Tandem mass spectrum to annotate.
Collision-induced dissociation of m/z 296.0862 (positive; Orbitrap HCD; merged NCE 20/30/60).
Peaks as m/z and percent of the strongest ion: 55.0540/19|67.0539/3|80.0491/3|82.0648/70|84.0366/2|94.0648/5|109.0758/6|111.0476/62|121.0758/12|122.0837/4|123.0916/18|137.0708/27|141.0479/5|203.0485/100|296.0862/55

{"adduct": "[M+H]+", "formula": "C13H14FN3O2S", "smiles": "O=S(=O)(Nc1ccc(F)cc1)c1cn2c(n1)CCCC2"}
